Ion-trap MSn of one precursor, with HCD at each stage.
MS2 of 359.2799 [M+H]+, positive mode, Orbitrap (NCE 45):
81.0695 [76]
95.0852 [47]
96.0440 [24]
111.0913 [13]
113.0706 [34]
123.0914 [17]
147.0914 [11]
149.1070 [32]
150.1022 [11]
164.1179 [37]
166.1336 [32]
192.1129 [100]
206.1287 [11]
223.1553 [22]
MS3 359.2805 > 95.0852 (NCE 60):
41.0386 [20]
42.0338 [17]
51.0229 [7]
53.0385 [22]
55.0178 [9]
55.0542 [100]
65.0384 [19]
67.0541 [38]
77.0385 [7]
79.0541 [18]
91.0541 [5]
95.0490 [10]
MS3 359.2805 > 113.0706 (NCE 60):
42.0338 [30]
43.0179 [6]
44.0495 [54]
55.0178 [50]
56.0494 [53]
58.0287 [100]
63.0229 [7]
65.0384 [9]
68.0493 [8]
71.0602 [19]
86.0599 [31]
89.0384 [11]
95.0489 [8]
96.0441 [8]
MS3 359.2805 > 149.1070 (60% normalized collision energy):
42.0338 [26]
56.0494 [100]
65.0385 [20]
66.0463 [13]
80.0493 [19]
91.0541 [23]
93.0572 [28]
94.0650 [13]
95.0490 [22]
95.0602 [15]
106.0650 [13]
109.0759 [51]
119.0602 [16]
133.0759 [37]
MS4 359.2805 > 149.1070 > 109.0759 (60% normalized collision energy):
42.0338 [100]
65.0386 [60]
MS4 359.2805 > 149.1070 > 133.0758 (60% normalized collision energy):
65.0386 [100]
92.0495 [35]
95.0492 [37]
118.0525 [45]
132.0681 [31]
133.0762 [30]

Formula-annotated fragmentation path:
C21H35N4O+ -(C14H24N4O)-> C7H11+
C21H35N4O+ -(C16H26N2)-> C5H9N2O+
C21H35N4O+ -(C12H22N2O)-> C9H13N2+ -(C3H4)-> C6H9N2+
C21H35N4O+ -(C12H22N2O)-> C9H13N2+ -(CH4)-> C8H9N2+
FORMULA	C21H34N4O
SMILES	N1(C)C(=O)CC(NC2CCC3(CCCC3)CC2)C1c1c(C)nn(C)c1C
